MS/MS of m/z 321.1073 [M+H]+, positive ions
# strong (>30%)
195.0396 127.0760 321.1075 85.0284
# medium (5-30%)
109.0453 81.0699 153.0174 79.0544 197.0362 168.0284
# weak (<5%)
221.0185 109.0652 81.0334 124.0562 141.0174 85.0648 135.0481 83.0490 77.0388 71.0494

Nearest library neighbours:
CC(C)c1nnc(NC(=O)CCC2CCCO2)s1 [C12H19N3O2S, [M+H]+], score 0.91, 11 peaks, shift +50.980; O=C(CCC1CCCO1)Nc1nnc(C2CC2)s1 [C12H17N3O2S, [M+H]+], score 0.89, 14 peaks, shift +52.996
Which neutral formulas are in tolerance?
C10H23Cl2FN4S (-1.3 ppm), C16H17FN2O2S (+1.7 ppm), C16H20N2OS2 (-5.3 ppm), C13H21FN2O2S2 (-8.8 ppm); 67 CHNOPSFCl formulas within 10 ppm
Which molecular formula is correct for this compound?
C16H17FN2O2S
How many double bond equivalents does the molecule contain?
9
Q: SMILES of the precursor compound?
O=C(CCC1CCCO1)Nc1nc(-c2cccc(F)c2)cs1
What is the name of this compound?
N-[4-(3-fluorophenyl)-1,3-thiazol-2-yl]-3-(oxolan-2-yl)propanamide
Instrument:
Bruker timsTOF Pro 2
Which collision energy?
20/40/60 eV combined
Collision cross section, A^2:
172.2
